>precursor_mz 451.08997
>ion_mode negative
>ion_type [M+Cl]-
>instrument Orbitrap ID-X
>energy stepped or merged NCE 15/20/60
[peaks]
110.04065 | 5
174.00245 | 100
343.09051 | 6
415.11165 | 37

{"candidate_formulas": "C21H21FN2O4S (-0.1 ppm), C17H24ClF3O6 (-1.9 ppm), C15H23ClF6O4 (+4.0 ppm); 111 CHNOPSFCl formulas within 5 ppm", "formula": "C21H21FN2O4S", "fragments": "415.11165 C21H20FN2O4S-", "smiles": "O=C(O)CCn1c2c(c3ccccc31)CC(NS(=O)(=O)c1ccc(F)cc1)CC2", "name": "Ramatroban"}
